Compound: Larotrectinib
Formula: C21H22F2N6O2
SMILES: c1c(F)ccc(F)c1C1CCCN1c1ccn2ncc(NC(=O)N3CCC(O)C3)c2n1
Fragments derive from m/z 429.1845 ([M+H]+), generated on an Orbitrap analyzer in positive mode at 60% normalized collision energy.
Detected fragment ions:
# LARGE
70.0651 88.0756 167.0667
# MEDIUM
114.0549 127.0353 160.0618 188.0568 314.1212
